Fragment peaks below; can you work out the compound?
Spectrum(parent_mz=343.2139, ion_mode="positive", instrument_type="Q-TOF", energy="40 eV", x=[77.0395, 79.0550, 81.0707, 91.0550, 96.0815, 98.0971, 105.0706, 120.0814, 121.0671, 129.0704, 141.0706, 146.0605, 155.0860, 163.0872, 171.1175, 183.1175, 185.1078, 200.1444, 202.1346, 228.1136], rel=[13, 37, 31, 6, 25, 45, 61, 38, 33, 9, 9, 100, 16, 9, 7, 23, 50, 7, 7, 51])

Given [M+H]+, one obtains M = 343.2139 - 1.0073 = 342.2066 Da.
My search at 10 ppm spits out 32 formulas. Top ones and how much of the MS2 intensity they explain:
C19H26N4O2 +3.1 ppm, 92%
C14H27ClN8 +5.6 ppm, 70%
C14H24F2N8 -7.5 ppm, 56%
C12H23FN10O +7.6 ppm, 81%
C24H26N2 -8.7 ppm, 63%
Highest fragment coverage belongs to C19H26N4O2, which deviates by +3.1 ppm and has RDBE 9.
How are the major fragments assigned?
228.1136 C13H14N3O+, loss of C6H13NO
185.1078 C12H13N2+, loss of C7H14N2O2
146.0605 C9H8NO+, loss of C10H19N3O
120.0814 C8H10N+, loss of C11H17N3O2
105.0706 C8H9+, loss of C11H18N4O2
98.0971 C6H12N+, loss of C13H15N3O2
96.0815 C6H10N+, loss of C13H17N3O2
81.0707 C6H9+, loss of C13H18N4O2
79.0550 C6H7+, loss of C13H20N4O2
Identified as 3-[(2-hydroxycyclopentyl)methyl]-1-({3-[(2-methyl-1H-imidazol-1-yl)methyl]phenyl}methyl)urea (C19H26N4O2); SMILES: C1CCC(O)C1CNC(=O)NCc1cccc(Cn2ccnc2C)c1
Chiral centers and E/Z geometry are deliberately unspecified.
